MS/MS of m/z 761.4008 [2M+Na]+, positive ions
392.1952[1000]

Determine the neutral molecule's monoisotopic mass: 369.2052
Empirical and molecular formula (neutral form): C21H27N3O3
Instrument: Bruker timsTOF Pro 2
Energy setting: 20 eV
CCS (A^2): 261.4
